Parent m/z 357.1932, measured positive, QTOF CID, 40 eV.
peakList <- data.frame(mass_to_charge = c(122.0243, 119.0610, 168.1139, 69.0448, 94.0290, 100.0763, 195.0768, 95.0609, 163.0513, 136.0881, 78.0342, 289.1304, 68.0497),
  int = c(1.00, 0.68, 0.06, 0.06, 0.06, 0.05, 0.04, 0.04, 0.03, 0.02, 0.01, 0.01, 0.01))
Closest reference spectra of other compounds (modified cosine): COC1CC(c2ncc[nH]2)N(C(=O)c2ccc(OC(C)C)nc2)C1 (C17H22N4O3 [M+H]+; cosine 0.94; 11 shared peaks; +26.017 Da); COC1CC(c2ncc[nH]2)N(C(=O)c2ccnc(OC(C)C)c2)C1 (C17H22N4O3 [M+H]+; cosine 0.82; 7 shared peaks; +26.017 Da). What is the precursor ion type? [M+H]+. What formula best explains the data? C19H24N4O3. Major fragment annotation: 168.1139 C8H14N3O+; 122.0243 C6H4NO2+; 119.0610 C7H7N2+. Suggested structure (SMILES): COC1CC(c2ncc[nH]2)N(C(=O)c2ccc(OC3CCCC3)nc2)C1. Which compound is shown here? 2-(cyclopentyloxy)-5-[(4R)-2-(1H-imidazol-2-yl)-4-methoxypyrrolidine-1-carbonyl]pyridine.
